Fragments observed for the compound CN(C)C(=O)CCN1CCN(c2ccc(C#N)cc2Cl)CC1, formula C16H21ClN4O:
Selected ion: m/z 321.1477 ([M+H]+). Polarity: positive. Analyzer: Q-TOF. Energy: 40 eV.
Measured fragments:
{"moz": [191.0379, 234.0799, 219.0565, 163.0065, 70.0663, 199.1108, 206.0484, 203.0373, 204.0335, 233.0719, 155.0609, 82.0661], "y": [100, 84, 53, 46, 7, 5, 5, 3, 3, 3, 3, 2], "ion": ["C10H8ClN2+", "C12H13ClN3+", "", "C8H4ClN2+", "C4H8N+", "", "C10H9ClN3+", "C11H8ClN2+", "C10H7ClN3+", "", "C10H7N2+", "C5H8N+"]}
CCS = 182.0
